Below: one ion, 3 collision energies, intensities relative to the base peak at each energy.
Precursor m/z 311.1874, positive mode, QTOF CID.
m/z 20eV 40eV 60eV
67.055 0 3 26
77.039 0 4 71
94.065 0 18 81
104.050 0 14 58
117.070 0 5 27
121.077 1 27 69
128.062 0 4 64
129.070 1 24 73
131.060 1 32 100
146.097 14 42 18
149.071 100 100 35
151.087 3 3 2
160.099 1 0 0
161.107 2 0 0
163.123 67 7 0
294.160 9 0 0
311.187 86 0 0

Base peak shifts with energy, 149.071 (C8H9N2O+) first, then 131.060 (C8H7N2+) at the top of the ramp.
adduct: [M+H]+
formula: C18H22N4O
smiles: C(C)(C)c1ncncc1C(=O)N1CC(N)C(c2ccccc2)C1
name: (3S,4R)-4-phenyl-1-[4-(propan-2-yl)pyrimidine-5-carbonyl]pyrrolidin-3-amine
